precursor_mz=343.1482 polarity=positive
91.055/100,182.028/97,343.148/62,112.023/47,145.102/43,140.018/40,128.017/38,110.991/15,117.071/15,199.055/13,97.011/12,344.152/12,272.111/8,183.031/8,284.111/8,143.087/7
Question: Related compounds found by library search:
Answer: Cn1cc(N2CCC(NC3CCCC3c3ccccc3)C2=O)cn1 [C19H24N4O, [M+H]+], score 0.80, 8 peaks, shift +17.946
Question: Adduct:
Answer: [M+H]+
Question: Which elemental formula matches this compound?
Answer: C19H22N2O2S
Question: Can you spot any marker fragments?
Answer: 91.055 = benzyl/tropylium
Question: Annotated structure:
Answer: CC(=O)NCc1ccc(C(=O)NC(Cc2ccccc2)C2CC2)s1
Question: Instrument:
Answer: Bruker timsTOF Pro 2
Question: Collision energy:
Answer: stepped 20/40/60 eV
Question: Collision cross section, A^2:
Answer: 181.7
